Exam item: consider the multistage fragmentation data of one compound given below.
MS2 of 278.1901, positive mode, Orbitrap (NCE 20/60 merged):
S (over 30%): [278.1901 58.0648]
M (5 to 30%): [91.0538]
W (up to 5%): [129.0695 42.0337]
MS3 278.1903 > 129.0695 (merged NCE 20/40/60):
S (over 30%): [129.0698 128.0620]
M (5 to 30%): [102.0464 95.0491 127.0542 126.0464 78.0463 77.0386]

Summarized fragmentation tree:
C20H24N+ -(C10H15N)-> C10H9+
Which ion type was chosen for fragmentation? [M]+
What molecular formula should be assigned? C20H24N+
Name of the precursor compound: Diphemanil
Give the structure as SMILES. C[N+]1(C)CCC(=C(c2ccccc2)c2ccccc2)CC1
